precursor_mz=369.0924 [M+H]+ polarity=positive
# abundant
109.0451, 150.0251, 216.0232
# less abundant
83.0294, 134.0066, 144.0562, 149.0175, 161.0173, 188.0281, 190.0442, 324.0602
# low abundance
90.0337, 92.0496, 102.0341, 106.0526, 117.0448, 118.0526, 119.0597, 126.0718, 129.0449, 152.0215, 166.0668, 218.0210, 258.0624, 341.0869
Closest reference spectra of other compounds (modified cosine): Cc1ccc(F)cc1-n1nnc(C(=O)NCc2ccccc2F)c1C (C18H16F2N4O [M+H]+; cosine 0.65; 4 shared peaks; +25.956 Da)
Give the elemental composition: C17H13FN6OS
Major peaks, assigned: 109.0451 C7H6F+
Assign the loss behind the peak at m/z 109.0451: C10H8N6OS
What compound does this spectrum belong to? N-[(2-fluorophenyl)methyl]-2-{[1,2,3,4]tetrazolo[1,5-c]quinazolin-5-ylsulfanyl}acetamide
Candidate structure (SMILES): c12ccccc1nc(SCC(=O)NCc1ccccc1F)n1nnnc21
Instrument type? Bruker timsTOF Pro 2
Collision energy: stepped 20/40/60 eV
Collision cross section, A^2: 185.2
